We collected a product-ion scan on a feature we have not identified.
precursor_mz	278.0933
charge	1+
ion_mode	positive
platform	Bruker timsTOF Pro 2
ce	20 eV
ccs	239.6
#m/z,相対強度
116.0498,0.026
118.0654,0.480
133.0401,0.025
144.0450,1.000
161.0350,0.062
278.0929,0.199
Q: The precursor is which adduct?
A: [M+H]+
Q: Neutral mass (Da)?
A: 277.0851
Q: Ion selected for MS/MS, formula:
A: C16H12N3O2+
Q: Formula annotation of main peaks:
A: 161.0350 C8H5N2O2+; 144.0450 C9H6NO+; 118.0654 C8H8N+
Q: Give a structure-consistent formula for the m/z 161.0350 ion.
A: C8H5N2O2+
Q: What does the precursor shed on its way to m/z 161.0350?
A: C8H7N
Q: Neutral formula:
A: C16H11N3O2
Q: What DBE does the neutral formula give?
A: 13
Q: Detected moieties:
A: amide; phenol; nitrile; benzene ring; indole
Q: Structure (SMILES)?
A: N#Cc1ccc(O)c(NC(=O)c2ccc3[nH]ccc3c2)c1
